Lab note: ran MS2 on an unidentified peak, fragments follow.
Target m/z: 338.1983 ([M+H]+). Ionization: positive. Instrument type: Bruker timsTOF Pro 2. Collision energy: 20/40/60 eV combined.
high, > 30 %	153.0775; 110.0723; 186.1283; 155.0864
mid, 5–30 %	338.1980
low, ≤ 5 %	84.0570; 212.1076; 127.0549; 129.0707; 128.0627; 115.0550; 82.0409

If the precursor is [M+H]+, then M = 338.1983 - 1.0073 = 337.1910 Da.
Only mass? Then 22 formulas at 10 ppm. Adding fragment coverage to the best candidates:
C16H24FN5O2 -1.1 ppm, 99%
C11H25ClFN9 +1.4 ppm, 97%
C19H23N5O +2.3 ppm, 100%
C17H28N3O2P -2.6 ppm, 67%
C16H27N5OS -7.7 ppm, 99%
Coverage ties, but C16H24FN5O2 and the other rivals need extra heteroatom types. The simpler C19H23N5O is right (+2.3 ppm; RDBE 11).
Given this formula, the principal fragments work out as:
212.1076 C14H14NO+, loss of C5H10N4
186.1283 C13H16N+, loss of C6H8N4O
155.0864 C12H11+, loss of C7H13N5O
153.0775 C6H9N4O+, loss of C13H15N
110.0723 C5H8N3+, loss of C14H16N2O
84.0570 C3H6N3+, loss of C16H18N2O
The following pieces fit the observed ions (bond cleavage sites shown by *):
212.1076 *C(=O)N(C)CCc1cccc2ccccc12
186.1283 *N(C)CCc1cccc2ccccc12
155.0864 *CCc1cccc2ccccc12
153.0775 *C(=O)NC(C)c1nncn1C
Structure: CC(NC(=O)N(C)CCc1cccc2ccccc12)c1nncn1C (C19H23N5O).
